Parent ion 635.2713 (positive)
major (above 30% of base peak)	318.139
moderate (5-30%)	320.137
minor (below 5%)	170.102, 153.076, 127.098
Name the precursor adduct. [2M+H]+. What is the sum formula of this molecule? C15H19N5OS. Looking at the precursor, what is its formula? C30H39N10O2S2+. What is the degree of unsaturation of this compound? 9. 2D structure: CC(NC(=O)NC1CCSc2ccccc21)c1nncn1C. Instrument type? Bruker timsTOF Pro 2. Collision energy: 20 eV. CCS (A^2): 238.0.
